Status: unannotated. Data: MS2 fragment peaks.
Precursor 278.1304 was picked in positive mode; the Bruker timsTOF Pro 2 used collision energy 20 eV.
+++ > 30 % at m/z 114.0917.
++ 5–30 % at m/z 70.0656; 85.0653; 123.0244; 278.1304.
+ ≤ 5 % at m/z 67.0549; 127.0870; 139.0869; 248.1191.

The [M+H]+ assignment implies a neutral mass of 278.1304 - 1.0073 = 277.1231 Da.
Of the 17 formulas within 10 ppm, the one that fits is C14H16FN3O2 (+1.7 ppm, RDBE 8).
MS2 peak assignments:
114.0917 C6H12NO+, loss of C8H5FN2O
85.0653 C5H9O+, loss of C9H8FN3O
70.0656 C4H8N+, loss of C10H9FN2O2
Structural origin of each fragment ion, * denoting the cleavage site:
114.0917 *CNC1CCCOC1
85.0653 *C1CCCOC1
Correct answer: Fc1ccccc1-c1nc(CNC2CCCOC2)no1 with formula C14H16FN3O2
